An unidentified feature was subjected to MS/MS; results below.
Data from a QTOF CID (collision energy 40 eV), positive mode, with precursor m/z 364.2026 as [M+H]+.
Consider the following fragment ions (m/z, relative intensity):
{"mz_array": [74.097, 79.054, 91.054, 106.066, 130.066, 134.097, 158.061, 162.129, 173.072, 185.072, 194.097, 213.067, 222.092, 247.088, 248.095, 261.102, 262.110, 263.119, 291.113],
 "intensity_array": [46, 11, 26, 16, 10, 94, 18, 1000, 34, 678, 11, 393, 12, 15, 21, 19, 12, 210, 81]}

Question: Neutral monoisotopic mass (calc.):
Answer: 363.1947
Question: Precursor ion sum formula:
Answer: C22H26N3O2+
Question: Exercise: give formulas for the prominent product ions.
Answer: 263.119 C17H15N2O+, 213.067 C12H9N2O2+, 185.072 C11H9N2O+, 162.129 C11H16N+, 134.097 C9H12N+
Question: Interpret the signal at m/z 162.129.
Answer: C11H16N+
Question: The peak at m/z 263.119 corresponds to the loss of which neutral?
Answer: C5H11NO
Question: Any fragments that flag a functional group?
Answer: 91.054 = benzyl/tropylium
Question: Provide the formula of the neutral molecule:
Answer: C22H25N3O2
Question: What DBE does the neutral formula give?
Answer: 12
Question: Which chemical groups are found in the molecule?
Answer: amide, tertiary amine, benzene ring
Question: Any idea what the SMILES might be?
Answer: CCN(CC)C(C(=O)Nc1cc(-c2ncco2)ccc1C)c1ccccc1
